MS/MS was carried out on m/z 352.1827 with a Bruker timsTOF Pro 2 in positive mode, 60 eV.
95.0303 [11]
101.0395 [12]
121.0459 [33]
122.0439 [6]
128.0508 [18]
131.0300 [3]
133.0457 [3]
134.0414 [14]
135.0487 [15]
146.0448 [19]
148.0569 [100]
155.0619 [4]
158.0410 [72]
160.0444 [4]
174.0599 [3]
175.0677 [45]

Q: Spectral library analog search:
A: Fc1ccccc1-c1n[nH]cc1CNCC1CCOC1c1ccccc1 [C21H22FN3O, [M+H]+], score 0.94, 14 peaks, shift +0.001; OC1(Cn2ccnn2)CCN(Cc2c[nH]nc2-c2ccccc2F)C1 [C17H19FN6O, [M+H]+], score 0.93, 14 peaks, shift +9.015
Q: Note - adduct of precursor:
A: [M+H]+
Q: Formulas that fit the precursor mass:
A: C18H23F2N3O2 (-1.2 ppm), C21H22FN3O (+2.1 ppm), C15H24F3N3O3 (-4.4 ppm), C12H25F4N3O4 (-7.7 ppm); 41 CHNOPSFCl formulas within 10 ppm
Q: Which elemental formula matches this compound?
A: C21H22FN3O
Q: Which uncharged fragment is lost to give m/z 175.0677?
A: C11H15NO
Q: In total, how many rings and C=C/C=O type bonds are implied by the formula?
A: 12
Q: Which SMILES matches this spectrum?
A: c1cccc(C2OCCC2CNCc2c[nH]nc2-c2ccc(F)cc2)c1
